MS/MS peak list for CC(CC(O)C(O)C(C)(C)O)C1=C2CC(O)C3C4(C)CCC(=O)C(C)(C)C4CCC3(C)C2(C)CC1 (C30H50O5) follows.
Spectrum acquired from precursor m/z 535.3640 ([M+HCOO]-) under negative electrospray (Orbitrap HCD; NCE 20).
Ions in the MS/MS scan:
44.9976 (74), 471.3478 (6, C30H47O4-), 489.3569 (7, C30H49O5-), 535.3642 (100)
